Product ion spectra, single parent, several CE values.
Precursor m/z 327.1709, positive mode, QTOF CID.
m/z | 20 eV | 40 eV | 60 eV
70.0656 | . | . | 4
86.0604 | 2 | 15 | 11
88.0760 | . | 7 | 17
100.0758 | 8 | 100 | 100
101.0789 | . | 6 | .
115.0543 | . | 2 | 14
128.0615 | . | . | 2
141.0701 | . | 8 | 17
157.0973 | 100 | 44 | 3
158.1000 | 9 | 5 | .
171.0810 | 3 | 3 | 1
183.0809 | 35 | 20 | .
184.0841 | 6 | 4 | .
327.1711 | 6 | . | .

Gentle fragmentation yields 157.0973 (C7H13N2O2+) as the main ion, while stronger fragmentation makes 100.0758 (C5H10NO+) the main ion.
1. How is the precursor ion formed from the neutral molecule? [M+H]+
2. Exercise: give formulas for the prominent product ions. 183.0809 C13H11O+, 157.0973 C7H13N2O2+, 141.0701 C11H9+, 115.0543 C9H7+, 100.0758 C5H10NO+, 88.0760 C4H10NO+, 86.0604 C4H8NO+
3. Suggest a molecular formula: C19H22N2O3
4. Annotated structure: O=C(CN1CCc2cc(-c3ccccc3)oc2C1)N1CCOCC1
5. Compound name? 1-(morpholin-4-yl)-2-{2-phenyl-4H,5H,6H,7H-furo[2,3-c]pyridin-6-yl}ethan-1-one
